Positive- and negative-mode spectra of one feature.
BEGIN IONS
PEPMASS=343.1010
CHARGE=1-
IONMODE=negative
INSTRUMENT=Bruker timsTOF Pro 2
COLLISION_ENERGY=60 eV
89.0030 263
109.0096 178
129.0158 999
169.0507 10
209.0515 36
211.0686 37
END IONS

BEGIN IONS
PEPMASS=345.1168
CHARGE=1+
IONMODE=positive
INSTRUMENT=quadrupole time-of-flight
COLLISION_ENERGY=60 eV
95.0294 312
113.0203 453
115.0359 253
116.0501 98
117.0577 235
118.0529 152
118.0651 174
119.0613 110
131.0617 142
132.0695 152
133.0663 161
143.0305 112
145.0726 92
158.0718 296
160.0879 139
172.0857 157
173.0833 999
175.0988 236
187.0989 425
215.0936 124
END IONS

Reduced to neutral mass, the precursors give 344.1083 from 343.1010 as [M-H]-; 344.1095 from 345.1168 as [M+H]+.
Formula	C17H14F2N4O2
Fragments	from the [M+H]+ precursor, 143.0305 C7H5F2O+; 118.0651 C8H8N+; 115.0359 C6H5F2+; 113.0203 C6H3F2+; 95.0294 C6H4F+
Smiles	Cn1cnnc1-c1ccccc1NC(=O)COc1ccc(F)cc1F
